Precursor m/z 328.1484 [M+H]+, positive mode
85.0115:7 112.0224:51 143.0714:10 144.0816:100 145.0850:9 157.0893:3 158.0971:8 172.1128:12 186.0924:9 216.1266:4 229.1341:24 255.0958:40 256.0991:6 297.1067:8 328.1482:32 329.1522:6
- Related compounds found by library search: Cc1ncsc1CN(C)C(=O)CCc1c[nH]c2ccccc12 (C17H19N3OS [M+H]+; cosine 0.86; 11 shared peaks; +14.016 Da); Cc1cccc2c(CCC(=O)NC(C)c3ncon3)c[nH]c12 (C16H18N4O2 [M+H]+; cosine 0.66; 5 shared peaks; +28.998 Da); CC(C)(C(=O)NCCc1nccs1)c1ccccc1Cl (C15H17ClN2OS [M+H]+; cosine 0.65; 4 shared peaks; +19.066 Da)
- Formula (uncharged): C18H21N3OS
- Parent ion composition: C18H22N3OS+
- Peak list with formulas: 229.1341 C14H17N2O+; 144.0816 C10H10N+; 112.0224 C5H6NS+
- Calc. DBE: 10
- Title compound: N-methyl-N-[(4-methyl-1,3-thiazol-5-yl)methyl]-3-(7-methyl-1H-indol-3-yl)propanamide
- Candidate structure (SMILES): Cc1ncsc1CN(C)C(=O)CCc1c[nH]c2c(C)cccc12
- Instrument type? Bruker timsTOF Pro 2
- CE: stepped 20/40/60 eV
- Collision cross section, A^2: 166.0
